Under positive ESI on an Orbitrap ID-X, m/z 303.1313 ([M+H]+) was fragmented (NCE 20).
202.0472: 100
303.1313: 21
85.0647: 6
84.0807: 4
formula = C14H17F3N2O2
smiles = CNc1ccc(C(F)(F)F)cc1C(=O)NC1(C)CCOC1
